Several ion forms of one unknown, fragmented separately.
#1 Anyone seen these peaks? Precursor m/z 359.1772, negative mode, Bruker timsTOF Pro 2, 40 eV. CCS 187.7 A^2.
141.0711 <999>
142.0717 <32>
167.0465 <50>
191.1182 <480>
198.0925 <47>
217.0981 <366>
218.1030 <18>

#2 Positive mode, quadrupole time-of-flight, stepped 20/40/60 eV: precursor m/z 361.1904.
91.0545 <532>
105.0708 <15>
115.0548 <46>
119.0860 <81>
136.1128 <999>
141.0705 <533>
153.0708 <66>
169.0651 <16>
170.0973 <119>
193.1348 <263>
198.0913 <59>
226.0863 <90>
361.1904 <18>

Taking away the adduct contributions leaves 360.1845 from 359.1772 as [M-H]-; 360.1831 from 361.1904 as [M+H]+.
Question: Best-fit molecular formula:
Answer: C23H24N2O2
Question: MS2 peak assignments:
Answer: from the [M+H]+ precursor, 193.1348 C11H17N2O+, 170.0973 C12H12N+, 141.0705 C11H9+, 136.1128 C9H14N+, 91.0545 C7H7+
Question: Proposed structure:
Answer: O=C(CNC(=O)Cc1cccc2ccccc12)NCCCc1ccccc1
Question: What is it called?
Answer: 2-[2-(naphthalen-1-yl)acetamido]-N-(3-phenylpropyl)acetamide
